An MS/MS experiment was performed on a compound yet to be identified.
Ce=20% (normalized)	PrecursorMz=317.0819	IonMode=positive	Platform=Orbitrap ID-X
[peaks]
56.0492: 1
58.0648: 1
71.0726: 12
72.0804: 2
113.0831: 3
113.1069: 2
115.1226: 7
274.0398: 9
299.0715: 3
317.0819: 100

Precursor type [M+H]+; M(neutral) = 317.0819 - 1.0073 = 316.0746 Da.
My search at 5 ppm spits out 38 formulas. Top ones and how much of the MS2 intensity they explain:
C14H18Cl2N2O2 +0.3 ppm, 100%
C8H15F2N4O5P -0.6 ppm, 100%
C13H18ClN2O3P +0.8 ppm, 100%
C9H15ClF2N4O4 -1.2 ppm, 100%
C9H17FN2O7S +1.8 ppm, 100%
Candidate C14H18Cl2N2O2 preferred (+0.3 ppm, RDBE 6); candidates such as C8H15F2N4O5P achieve the same coverage only with more heteroatom kinds.
Annotated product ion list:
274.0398 C12H14Cl2NO2+, loss of C2H5N
115.1226 C6H15N2+, loss of C8H4Cl2O2
113.0831 C6H11NO+, loss of C8H8Cl2NO
71.0726 C4H9N+, loss of C10H10Cl2NO2
Give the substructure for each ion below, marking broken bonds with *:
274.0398 *CCN(CC*)C(=O)COc1ccc(Cl)cc1Cl
115.1226 *N1CCN(CC)CC1
Annotated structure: 2-(2,4-dichlorophenoxy)-1-(4-ethylpiperazin-1-yl)ethanone (C14H18Cl2N2O2), O(CC(=O)N1CCN(CC)CC1)c1ccc(Cl)cc1Cl
